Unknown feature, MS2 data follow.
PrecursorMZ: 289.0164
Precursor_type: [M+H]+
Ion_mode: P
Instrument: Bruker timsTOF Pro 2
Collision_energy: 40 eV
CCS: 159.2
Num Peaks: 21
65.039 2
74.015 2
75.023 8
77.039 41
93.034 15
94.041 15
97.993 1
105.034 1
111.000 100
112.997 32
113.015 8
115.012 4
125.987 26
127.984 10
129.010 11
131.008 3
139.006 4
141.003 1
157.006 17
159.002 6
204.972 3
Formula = C9H9ClN4O3S
Smiles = c1(OC)cc(Cl)ccc1S(=O)(=O)Nc1nnc[nH]1
